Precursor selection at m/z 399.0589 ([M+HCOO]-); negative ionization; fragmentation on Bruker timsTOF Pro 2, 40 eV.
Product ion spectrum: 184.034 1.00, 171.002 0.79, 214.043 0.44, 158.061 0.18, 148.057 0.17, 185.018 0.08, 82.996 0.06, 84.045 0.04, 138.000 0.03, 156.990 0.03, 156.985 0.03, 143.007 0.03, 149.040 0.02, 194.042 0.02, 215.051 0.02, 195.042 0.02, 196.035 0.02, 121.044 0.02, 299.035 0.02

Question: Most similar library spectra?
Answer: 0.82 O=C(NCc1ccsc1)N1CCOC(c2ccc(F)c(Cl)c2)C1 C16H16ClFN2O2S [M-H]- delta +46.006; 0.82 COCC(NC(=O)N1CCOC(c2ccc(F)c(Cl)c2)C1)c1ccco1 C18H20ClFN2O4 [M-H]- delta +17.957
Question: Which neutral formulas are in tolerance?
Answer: C16H16ClFN2O2S (+0.5 ppm), C9H15F4N2O6P (+0.9 ppm), C8H20ClFN4O4S2 (+2.4 ppm), C17H8F6N2 (+4.3 ppm), C9H19Cl2F2N4O2P (+4.6 ppm); 144 CHNOPSFCl formulas within 10 ppm
Question: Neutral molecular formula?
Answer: C16H16ClFN2O2S
Question: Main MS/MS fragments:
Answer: 184.034 C9H8ClFN-; 158.061 C10H8NO-; 148.057 C9H7FN-
Question: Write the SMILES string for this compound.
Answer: O=C(NCc1cccs1)N1CCOC(c2ccc(F)c(Cl)c2)C1
